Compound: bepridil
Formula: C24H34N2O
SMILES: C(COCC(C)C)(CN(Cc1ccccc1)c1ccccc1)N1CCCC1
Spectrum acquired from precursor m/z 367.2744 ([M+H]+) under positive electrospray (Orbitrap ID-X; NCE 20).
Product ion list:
```
367.2735, 0.16 "C24H35N2O+";
296.2007, 0.04 "C20H26NO+";
196.1118, 0.05 "C14H14N+";
184.1694, 1.00 "C11H22NO+";
84.0806, 0.18 "C5H10N+"
```
